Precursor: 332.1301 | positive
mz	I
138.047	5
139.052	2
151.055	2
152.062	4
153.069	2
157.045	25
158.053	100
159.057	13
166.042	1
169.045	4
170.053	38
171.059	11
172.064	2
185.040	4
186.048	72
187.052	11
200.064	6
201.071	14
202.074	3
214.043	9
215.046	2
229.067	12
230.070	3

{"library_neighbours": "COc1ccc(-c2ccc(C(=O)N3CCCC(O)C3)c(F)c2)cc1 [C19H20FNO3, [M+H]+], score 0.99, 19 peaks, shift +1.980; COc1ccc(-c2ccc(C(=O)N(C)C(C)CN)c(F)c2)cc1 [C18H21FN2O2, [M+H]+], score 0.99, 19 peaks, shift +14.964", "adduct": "[M+H]+", "formula": "C18H18FNO4", "groups": "ester, amide, methoxy, benzene ring, aryl fluoride", "smiles": "COC(=O)CCNC(=O)c1ccc(-c2ccc(OC)cc2)cc1F", "instrument": "Bruker timsTOF Pro 2", "collision_energy": "60 eV", "ccs": "180.2"}
